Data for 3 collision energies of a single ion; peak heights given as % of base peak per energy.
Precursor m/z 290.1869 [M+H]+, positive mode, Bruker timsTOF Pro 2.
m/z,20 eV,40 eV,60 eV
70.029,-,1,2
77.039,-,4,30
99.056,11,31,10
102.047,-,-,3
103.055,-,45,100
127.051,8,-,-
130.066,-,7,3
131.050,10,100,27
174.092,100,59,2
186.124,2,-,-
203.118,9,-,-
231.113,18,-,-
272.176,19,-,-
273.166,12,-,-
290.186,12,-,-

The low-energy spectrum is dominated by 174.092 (C11H12NO+), the high-energy spectrum by 103.055 (C8H7+).
FRAGMENTS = 272.176 C16H22N3O+; 231.113 C13H15N2O2+; 174.092 C11H12NO+; 131.050 C9H7O+; 103.055 C8H7+; 99.056 C4H7N2O+; 77.039 C6H5+
FORMULA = C16H23N3O2
SMILES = CCCNC(=O)CN1CCNC(=O)CC1c1ccccc1
